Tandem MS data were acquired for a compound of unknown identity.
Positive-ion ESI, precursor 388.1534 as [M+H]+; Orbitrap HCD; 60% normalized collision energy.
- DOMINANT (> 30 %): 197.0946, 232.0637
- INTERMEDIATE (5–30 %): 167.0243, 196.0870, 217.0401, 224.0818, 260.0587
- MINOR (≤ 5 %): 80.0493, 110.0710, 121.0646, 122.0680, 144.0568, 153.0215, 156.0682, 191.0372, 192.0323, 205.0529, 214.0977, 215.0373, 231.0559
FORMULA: C19H22ClN5O2
SMILES: Cc1cc(C)nc(Nc2ccc(Cl)c(C(=O)N(C)C3CCN(C)C3=O)c2)n1
